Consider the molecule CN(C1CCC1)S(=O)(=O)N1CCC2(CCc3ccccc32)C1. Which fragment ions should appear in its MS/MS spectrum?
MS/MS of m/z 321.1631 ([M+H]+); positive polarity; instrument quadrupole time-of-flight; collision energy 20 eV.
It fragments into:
# +++ [>30%]
123.023	157.102 [C12H13+]	177.070	267.117 [C13H19N2O2S+]	321.164 [C17H25N2O2S+]
# ++ [5-30%]
84.082 [C5H10N+]	129.070 [C10H9+]	143.086 [C11H11+]	155.086 [C12H11+]	169.102	172.113 [C12H14N+]	186.129	211.149	226.160	265.101 [C13H17N2O2S+]	279.117 [C14H19N2O2S+]
# + [<5%]
145.102 [C11H13+]
Ion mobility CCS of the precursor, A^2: 172.3
